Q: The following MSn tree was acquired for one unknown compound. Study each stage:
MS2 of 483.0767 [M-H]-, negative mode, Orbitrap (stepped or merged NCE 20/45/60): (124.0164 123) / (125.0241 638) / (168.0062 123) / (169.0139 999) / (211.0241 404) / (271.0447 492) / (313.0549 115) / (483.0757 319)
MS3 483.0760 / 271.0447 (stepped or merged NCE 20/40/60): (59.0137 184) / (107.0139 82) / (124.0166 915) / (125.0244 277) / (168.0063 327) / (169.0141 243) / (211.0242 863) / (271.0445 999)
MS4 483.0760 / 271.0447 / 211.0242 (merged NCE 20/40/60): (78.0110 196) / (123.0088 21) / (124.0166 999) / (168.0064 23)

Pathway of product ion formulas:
C20H19O14-, minus C9H8O6 gives C11H11O8-, minus C2H4O2 gives C9H7O6-
- Give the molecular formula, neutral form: C20H20O14
- Predicted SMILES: O=C(OCC1OC(OC(=O)c2cc(O)c(O)c(O)c2)C(O)C(O)C1O)c1cc(O)c(O)c(O)c1
- Documented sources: Phyllanthus emblica, Terminalia chebula, Vachellia tortilis, Vachellia nilotica and others
